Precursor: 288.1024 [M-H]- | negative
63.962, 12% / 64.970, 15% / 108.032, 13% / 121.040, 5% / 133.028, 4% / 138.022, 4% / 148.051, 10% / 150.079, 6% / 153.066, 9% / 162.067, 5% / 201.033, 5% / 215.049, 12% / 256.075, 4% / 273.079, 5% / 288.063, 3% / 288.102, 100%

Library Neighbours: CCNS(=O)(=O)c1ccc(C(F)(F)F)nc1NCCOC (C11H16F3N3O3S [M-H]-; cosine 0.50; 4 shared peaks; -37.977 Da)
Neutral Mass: 289.1096
Candidate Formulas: C11H19N3O4S (+0.2 ppm), C9H21FNO6P (+2.2 ppm), C8H20FN3O5S (-3.8 ppm); 16 CHNOPSFCl formulas within 5 ppm
Formula: C11H19N3O4S
Smiles: CCNS(=O)(=O)c1cc(OC)ncc1NCCOC
Instrument: Orbitrap ID-X
Collision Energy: NCE 20/30/60 merged
